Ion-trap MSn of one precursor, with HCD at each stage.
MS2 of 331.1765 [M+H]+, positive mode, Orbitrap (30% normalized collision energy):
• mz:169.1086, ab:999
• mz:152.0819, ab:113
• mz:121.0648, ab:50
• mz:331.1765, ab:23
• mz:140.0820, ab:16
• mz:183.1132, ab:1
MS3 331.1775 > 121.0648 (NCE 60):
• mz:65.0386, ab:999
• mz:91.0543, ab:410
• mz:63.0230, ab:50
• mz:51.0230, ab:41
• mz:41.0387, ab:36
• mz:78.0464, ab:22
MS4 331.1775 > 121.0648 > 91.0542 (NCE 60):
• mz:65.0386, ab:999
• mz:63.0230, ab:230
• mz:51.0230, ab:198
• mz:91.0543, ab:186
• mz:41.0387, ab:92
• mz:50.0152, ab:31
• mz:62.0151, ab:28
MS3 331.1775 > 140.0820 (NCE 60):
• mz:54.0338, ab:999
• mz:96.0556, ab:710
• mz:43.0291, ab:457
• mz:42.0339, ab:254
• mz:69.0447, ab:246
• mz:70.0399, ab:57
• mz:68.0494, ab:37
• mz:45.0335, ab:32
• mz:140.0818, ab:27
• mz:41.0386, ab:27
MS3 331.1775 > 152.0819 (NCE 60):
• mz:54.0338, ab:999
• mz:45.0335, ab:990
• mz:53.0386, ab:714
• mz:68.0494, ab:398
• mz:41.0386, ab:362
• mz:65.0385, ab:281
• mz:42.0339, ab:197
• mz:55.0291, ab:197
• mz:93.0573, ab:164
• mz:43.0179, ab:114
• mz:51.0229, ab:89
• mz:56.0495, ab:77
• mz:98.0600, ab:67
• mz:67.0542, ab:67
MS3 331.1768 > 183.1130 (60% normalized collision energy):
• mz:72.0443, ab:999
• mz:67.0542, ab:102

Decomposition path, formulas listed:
C17H23N4O3+ -(C9H14N4O2)-> C8H9O+ -(CH2O)-> C7H7+
C17H23N4O3+ -(C11H13NO2)-> C6H10N3O+
C17H23N4O3+ -(C10H13NO2)-> C7H10N3O+
{"formula": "C17H22N4O3", "smiles": "N(Cc1nnc2n1CCOCC2)C(=O)CCc1ccccc1OC"}
